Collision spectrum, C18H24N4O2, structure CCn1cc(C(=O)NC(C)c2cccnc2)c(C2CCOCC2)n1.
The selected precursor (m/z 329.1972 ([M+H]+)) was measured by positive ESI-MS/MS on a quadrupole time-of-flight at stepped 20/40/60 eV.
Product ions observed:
{77.0395, 4} {78.0350, 6} {106.0660, 48} {109.0773, 4} {133.0770, 10} {135.0931, 5} {151.1240, 6} {161.1084, 27} {163.0876, 9} {163.1241, 5} {177.1031, 6} {179.1189, 13} {189.1036, 10} {206.1300, 6} {207.1144, 100} {329.1974, 66}
CCS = 178.8
